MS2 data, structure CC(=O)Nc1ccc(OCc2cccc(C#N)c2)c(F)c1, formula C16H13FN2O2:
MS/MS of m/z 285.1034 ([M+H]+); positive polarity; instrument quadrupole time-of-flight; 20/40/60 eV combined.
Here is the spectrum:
above 30% of base peak:
116.050,243.093,89.039
5-30%:
127.043,98.041
below 5%:
99.048,108.045,267.094
CCS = 157.8
